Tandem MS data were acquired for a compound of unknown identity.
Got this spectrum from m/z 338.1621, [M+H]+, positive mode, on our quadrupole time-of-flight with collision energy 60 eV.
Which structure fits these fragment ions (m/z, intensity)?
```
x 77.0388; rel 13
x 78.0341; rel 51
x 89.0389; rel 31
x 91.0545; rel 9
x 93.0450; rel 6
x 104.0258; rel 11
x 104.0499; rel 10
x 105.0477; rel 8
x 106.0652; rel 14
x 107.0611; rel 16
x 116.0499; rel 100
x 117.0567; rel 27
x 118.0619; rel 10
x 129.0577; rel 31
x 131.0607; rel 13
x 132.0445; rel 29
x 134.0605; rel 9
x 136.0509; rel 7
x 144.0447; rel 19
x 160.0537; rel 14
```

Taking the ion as [M+H]+, the neutral mass is 338.1621 - 1.0073 = 337.1548 Da.
Got 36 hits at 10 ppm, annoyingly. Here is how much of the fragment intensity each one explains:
C16H24N3O3P -2.1 ppm, 100%
C17H24ClN3O2 -2.6 ppm, 100%
C18H19N5O2 +2.8 ppm, 98%
Result: C18H19N5O2 (+2.8 ppm, RDBE 12). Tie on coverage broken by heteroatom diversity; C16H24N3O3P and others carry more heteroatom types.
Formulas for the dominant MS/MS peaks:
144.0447 C9H6NO+, loss of C9H14N4O
132.0445 C8H6NO+, loss of C10H14N4O
129.0577 C9H7N+, loss of C9H13N4O2
116.0499 C8H6N+, loss of C10H14N4O2
89.0389 C7H5+, loss of C11H15N5O2
Here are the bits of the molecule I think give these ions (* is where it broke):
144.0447 *CCNc1ccccc1C(*)=O
132.0445 *CNc1ccccc1C(*)=O
116.0499 *CCNc1ccccc1*
In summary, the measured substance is O=C(NC1CC1)c1ccccc1NCCn1nc2ccccn2c1=O, of composition C18H19N5O2.
